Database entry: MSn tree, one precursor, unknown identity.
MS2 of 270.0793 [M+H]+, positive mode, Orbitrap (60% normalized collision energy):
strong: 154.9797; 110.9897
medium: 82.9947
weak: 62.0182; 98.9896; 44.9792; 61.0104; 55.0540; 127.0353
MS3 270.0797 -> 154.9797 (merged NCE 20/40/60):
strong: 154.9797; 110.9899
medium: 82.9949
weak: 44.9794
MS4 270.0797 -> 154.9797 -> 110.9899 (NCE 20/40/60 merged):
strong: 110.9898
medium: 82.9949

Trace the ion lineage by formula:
C12H16NO4S+ -(C6H13NO)-> C6H3O3S+ -(CO2)-> C5H3OS+
Neutral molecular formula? C12H15NO4S. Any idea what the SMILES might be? CCC1COCCN1C(=O)c1ccc(C(=O)O)s1.
